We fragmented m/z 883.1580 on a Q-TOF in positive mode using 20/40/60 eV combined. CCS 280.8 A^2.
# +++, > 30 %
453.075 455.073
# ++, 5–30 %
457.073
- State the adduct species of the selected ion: [2M+Na]+
- Neutral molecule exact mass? 430.0851
- Identify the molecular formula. C22H20Cl2N2O3
- Compute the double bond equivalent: 13
